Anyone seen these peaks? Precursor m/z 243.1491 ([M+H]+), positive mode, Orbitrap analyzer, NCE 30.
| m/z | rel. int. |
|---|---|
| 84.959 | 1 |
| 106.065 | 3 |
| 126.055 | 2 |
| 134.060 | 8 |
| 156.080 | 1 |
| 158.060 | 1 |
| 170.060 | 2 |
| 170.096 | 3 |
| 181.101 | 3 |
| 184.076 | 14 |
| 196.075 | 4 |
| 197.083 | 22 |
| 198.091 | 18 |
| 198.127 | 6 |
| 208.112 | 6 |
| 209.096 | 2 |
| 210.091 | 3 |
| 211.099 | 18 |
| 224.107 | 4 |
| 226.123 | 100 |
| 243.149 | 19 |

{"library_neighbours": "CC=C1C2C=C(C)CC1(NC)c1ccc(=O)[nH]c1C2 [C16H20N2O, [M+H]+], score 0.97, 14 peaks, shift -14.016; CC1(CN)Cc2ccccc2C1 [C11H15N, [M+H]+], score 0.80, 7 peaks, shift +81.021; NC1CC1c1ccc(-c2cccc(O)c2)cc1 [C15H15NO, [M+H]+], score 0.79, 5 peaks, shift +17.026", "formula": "C15H18N2O", "rdbe": "8", "np_class": "Alkaloids > Pseudoalkaloids > Terpenoid alkaloids", "name": "Huperzine A", "smiles": "NC12CC(C)=CC(Cc3[nH]c(=O)ccc31)C2=CC", "main_family": "Lycopodiaceae"}
